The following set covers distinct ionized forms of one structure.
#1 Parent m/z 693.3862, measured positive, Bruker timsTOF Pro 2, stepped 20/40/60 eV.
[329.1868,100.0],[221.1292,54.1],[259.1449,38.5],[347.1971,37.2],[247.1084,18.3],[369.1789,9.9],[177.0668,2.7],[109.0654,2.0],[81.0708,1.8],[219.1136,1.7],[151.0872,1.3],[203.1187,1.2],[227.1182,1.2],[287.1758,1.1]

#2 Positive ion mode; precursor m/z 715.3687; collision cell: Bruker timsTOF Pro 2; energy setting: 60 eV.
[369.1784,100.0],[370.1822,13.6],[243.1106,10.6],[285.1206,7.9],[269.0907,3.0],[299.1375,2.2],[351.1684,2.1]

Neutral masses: 346.1895 from 693.3862 as [2M+H]+, 346.1897 from 715.3687 as [2M+Na]+.
Top-ranked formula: C19H26N2O4. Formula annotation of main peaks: from the [2M+H]+ precursor, 347.1971 C19H27N2O4+, 329.1868 C19H25N2O3+, 259.1449 C15H19N2O2+, 247.1084 C13H15N2O3+, 221.1292 C12H17N2O2+. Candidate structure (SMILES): CN1C(=O)C(C)(C)COc2ccc(NC(=O)CC3(O)CCCC3)cc21.
